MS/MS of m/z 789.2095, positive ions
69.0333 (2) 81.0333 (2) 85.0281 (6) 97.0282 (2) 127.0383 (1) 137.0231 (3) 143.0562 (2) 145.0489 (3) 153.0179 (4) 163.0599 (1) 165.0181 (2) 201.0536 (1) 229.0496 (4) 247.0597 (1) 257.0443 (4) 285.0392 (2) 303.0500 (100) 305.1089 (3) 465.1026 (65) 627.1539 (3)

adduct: [M+H]+
neutral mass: 788.2011
formula: C33H40O22
fragments: 627.1539 C27H31O17+, 465.1026 C21H21O12+, 303.0500 C15H11O7+, 257.0443 C14H9O5+, 153.0179 C7H5O4+, 145.0489 C6H9O4+, 137.0231 C7H5O3+, 85.0281 C4H5O2+
neutral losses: C6H10O5 (an anhydrohexose) to 627.1539
np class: Shikimates and Phenylpropanoids > Flavonoids > Flavonols
smiles: O=c1c(OC2OC(CO)C(O)C(O)C2O)c(-c2ccc(O)c(O)c2)oc2cc(OC3OC(COC4OC(CO)C(O)C(O)C4O)C(O)C(O)C3O)cc(O)c12
name: Quercetin 3-O-beta-D-glucose-7-O-beta-D-gentiobioside
reported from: Gleditsia triacanthos
instrument: Orbitrap ID-X
collision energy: NCE 15/20/60 merged
